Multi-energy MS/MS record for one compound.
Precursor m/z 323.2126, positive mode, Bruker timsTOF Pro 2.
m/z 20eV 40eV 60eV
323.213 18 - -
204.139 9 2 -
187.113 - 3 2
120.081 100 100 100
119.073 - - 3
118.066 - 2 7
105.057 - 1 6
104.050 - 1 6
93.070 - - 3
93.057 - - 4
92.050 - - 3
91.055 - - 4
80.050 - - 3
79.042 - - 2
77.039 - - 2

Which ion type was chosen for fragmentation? [M+H]+. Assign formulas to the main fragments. 120.081 C8H10N+. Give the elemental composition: C21H26N2O. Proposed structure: c1cc(C(C)CNC(=O)c2ccc(C3CCCCC3)cc2)ccn1.
